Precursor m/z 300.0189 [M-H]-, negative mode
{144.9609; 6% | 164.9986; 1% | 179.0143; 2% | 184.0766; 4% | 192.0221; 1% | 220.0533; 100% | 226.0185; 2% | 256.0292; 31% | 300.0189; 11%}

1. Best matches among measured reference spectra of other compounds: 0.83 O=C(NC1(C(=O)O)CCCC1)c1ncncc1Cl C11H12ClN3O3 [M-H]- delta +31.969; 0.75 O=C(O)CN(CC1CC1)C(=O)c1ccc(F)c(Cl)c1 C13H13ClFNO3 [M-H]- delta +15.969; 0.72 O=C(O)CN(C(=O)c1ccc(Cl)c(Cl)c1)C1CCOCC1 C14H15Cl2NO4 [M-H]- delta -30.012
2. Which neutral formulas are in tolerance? C15H3F4N3 (-0.4 ppm), C13H8N3O4P (+3.1 ppm), C13H13Cl2NO3 (-3.6 ppm); 27 CHNOPSFCl formulas within 5 ppm
3. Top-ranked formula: C13H13Cl2NO3
4. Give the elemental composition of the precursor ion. C13H12Cl2NO3-
5. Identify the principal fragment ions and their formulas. 256.0292 C12H12Cl2NO-, 220.0533 C12H11ClNO-, 144.9609 C6H3Cl2-
6. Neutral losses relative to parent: CO2 (carbon dioxide) to 256.0292
7. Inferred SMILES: O=C(O)c1cc(Cl)c(Cl)cc1C(=O)N1CCCCC1
8. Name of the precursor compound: 4,5-dichloro-2-(piperidin-1-ylcarbonyl)benzoic acid
9. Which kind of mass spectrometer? Orbitrap ID-X, MSn scans merged into one pseudo-MS2
10. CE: merged NCE 20/30/40/60
